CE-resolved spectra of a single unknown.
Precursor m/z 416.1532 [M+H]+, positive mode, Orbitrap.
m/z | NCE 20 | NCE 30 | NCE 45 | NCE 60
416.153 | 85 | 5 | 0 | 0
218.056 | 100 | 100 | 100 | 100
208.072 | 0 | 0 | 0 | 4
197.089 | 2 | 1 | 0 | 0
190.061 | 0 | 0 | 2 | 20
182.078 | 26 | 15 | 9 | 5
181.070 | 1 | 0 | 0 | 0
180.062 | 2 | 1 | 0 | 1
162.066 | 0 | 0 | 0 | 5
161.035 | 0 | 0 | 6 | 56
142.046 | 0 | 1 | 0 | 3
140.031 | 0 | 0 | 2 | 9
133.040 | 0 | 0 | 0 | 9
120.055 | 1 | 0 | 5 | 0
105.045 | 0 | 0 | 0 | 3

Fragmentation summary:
218.056 C10H8N3O3+; 190.061 C9H8N3O2+; 182.078 C10H10F2N+; 161.035 C8H5N2O2+
Which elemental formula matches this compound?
C20H19F2N5O3
Connectivity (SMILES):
Cn1c(=O)c2cc(C(=O)NC3CCN(c4ccc(F)cc4F)C3)cnc2n(C)c1=O
